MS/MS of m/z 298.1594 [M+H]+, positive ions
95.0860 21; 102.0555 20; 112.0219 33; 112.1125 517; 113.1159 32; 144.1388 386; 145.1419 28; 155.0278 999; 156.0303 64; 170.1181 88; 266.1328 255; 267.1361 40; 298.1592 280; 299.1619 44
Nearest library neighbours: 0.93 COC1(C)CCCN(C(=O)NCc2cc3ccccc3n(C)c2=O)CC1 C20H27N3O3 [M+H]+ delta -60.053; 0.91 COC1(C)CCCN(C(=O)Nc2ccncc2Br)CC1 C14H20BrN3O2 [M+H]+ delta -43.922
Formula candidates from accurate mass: C13H28ClNO2S (-2.7 ppm), C14H23N3O2S (+3.5 ppm), C16H21F2NO2 (-6.4 ppm), C11H27N3O2S2 (-7.9 ppm); 21 CHNOPSFCl formulas within 10 ppm
Top-ranked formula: C14H23N3O2S
Annotate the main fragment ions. 155.0278 C6H7N2OS+; 144.1388 C8H18NO+; 112.1125 C7H14N+
Which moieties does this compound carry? methoxy; urea; thiazole
Write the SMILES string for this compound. COC1(C)CCCN(C(=O)NCCc2nccs2)CC1
MS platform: Bruker timsTOF Pro 2
Energy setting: 20 eV
Collision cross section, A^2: 169.7
